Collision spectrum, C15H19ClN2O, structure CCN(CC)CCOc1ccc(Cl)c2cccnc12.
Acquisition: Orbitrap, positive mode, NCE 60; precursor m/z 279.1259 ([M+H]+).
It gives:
abundant, 30-100%: 44.049 [C2H6N+]	72.081 [C4H10N+]	100.112 [C6H14N+] | less abundant, 5-30%: 206.037 [C11H9ClNO+] | low abundance, 0-5%: 171.068	180.021 [C9H7ClNO+]
